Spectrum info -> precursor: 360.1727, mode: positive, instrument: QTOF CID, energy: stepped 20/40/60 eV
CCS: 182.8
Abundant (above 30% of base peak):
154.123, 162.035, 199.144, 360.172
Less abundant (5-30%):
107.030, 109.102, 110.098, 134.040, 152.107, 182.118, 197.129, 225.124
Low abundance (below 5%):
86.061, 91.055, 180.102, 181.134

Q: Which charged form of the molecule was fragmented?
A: [M+H]+
Q: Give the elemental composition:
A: C19H22FN3O3
Q: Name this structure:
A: (2R,5S)-5-[1-(4-fluoro-1H-indole-2-carbonyl)piperidin-4-yl]oxolane-2-carboxamide
Q: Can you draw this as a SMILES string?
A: NC(=O)C1CCC(C2CCN(C(=O)c3cc4c(F)cccc4[nH]3)CC2)O1
